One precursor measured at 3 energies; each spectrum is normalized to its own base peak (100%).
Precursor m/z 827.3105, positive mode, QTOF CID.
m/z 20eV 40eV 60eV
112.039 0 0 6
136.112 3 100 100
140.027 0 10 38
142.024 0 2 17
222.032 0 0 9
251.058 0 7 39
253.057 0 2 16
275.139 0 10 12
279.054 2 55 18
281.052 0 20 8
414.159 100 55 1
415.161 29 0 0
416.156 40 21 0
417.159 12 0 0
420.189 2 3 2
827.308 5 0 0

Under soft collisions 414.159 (C22H25ClN3O3+) leads; under hard collisions 136.112 (C9H14N+) leads.
1. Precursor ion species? [2M+H]+
2. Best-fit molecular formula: C22H24ClN3O3
3. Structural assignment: Cc1cc(C)c(NC(=O)CNC(=O)C2CC(=O)N(c3ccccc3Cl)C2)c(C)c1
